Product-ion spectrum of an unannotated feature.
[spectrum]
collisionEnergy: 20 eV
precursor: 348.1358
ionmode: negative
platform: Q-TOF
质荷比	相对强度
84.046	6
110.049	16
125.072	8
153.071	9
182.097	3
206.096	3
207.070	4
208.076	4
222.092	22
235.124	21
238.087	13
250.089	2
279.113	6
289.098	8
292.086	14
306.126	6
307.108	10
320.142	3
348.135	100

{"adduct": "[M-H]-", "precursor_ion": "C20H18N3O3-", "fragments": "238.087 C15H12NO2-; 153.071 C12H9-; 110.049 C5H6N2O-", "formula": "C20H19N3O3", "smiles": "Cc1noc(C)c1N(C)C(=O)C(=O)Nc1ccc(-c2ccccc2)cc1"}
